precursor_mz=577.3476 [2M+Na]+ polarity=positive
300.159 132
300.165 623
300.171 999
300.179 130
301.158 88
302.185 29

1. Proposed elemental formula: C15H23N3O2
2. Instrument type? Bruker timsTOF Pro 2
3. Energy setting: 20 eV
4. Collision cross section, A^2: 253.6
